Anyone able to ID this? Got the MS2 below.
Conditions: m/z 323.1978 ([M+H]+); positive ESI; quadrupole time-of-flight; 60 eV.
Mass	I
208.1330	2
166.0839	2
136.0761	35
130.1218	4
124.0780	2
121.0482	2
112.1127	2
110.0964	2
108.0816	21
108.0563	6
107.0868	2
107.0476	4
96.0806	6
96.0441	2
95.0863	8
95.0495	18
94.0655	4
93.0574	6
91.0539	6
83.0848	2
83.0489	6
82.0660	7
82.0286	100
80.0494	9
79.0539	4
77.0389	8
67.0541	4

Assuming [M+H]+, what neutral mass results? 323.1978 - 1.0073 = 322.1905 Da.
Candidates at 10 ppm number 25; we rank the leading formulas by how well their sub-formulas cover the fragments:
C15H23FN6O -3.8 ppm, 98%
C17H26N2O4 +3.9 ppm, 97%
C17H27ClN4 -5.9 ppm, 90%
C10H23FN8O3 +8.7 ppm, 82%
Rather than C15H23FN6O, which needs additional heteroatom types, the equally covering C17H26N2O4 is selected (+3.9 ppm, RDBE 6).
What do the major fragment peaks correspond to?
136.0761 C8H10NO+, loss of C9H17NO3
108.0816 C7H10N+, loss of C10H17NO4
95.0495 C6H7O+, loss of C11H20N2O3
82.0286 C4H4NO+, loss of C13H23NO3
80.0494 C5H6N+, loss of C12H21NO4
Candidate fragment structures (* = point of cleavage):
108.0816 *CC1(C)CN(*)CC1C
82.0286 *c1cc(C)no1
Best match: Cc1cc(C2(C(=O)N3CC(C)C(C)(CO)C3)CCOCC2)on1 [C17H26N2O4]
